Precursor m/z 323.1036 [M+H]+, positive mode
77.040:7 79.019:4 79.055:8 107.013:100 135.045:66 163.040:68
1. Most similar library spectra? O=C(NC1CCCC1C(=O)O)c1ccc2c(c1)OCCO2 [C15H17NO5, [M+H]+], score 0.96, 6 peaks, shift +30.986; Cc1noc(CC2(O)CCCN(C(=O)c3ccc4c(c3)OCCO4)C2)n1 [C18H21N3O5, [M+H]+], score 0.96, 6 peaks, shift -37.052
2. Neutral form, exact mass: 322.0954
3. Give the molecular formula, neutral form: C18H14N2O4
4. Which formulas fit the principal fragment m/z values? 163.040 C9H7O3+; 135.045 C8H7O2+; 107.013 C6H3O2+; 79.055 C6H7+; 77.040 C6H5+
5. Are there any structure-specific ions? 77.040 = phenyl
6. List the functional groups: amide; benzene ring
7. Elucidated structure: C1COc2cc(C(=O)Nc3ccc(-c4cnco4)cc3)ccc2O1
8. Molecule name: N-[4-(1,3-oxazol-5-yl)phenyl]-2,3-dihydro-1,4-benzodioxine-6-carboxamide
9. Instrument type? Bruker timsTOF Pro 2
10. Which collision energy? 60 eV
